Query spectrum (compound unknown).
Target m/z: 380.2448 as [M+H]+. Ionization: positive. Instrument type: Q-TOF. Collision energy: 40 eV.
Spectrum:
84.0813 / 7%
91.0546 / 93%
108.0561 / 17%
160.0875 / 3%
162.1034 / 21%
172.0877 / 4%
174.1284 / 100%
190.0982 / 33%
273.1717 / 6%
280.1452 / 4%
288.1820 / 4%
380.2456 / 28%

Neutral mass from [M+H]+: 380.2448 - 1.0073 = 379.2375 Da.
Neutral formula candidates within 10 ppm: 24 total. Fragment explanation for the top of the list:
C22H29N5O +0.8 ppm, 100%
C19H30FN5O2 -2.2 ppm, 99%
C20H34N3O2P -3.5 ppm, 95%
C21H34ClN3O -4.0 ppm, 94%
C19H33N5OS -8.1 ppm, 99%
Fragment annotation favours C22H29N5O, with a +0.8 ppm error and RDBE of 11.
Fragment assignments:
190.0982 C10H12N3O+, loss of C12H18N2
174.1284 C12H16N+, loss of C10H14N4O
162.1034 C9H12N3+, loss of C13H18N2O
108.0561 C5H6N3+, loss of C17H24N2O
91.0546 C7H7+, loss of C15H23N5O; benzyl/tropylium
Final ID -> O=C(NC1CCCN(Cc2ccccc2)C1)C1CCN(c2cnccn2)CC1 | C22H29N5O
